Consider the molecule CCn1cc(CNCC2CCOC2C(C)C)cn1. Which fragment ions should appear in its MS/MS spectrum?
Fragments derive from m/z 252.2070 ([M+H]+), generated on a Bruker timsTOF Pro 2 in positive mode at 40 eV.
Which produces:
m/e  Rel. Int. %  Ion
110.0728  4  C5H8N3+
109.0772  100  C6H9N2+
81.0452  77  C4H5N2+
Ion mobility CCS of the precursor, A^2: 162.6
